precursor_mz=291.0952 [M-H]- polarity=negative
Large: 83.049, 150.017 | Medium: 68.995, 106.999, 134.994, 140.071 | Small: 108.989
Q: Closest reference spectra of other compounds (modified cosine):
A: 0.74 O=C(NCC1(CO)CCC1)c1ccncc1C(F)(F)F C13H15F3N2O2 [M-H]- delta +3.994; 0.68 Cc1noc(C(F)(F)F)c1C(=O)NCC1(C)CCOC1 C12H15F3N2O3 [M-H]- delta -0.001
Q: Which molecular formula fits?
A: C12H15F3N2O3
Q: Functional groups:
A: amide, alcohol, trifluoromethyl
Q: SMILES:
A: Cc1noc(C(F)(F)F)c1C(=O)NCC1(CO)CCC1
Q: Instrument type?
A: Bruker timsTOF Pro 2
Q: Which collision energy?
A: 40 eV
Q: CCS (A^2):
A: 167.4
